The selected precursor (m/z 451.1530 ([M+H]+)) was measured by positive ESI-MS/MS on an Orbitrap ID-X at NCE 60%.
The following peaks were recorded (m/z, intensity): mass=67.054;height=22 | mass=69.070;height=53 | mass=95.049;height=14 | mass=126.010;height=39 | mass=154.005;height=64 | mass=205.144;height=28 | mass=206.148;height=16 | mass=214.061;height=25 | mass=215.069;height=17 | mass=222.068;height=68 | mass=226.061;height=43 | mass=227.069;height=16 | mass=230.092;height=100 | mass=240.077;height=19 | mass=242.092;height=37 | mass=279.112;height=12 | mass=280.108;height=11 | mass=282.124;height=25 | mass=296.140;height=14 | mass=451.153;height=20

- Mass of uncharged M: 450.1459
- Ion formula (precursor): C24H24ClN4O3+
- Identify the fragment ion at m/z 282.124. C16H16N3O2+
- Which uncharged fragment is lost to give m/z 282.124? C8H8ClNO
- Molecular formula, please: C24H23ClN4O3
- What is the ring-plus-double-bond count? 15
- Suggested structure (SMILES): C1CC(C(=O)Nc2cccc(Cl)c2)CCN1c1c(C#N)cnc2cc(OC)c(OC)cc12
- What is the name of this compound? N-(3-CHLOROPHENYL)-1-(3-CYANO-6,7-DIMETHOXYQUINOLIN-4-YL)PIPERIDINE-4-CARBOXAMIDE
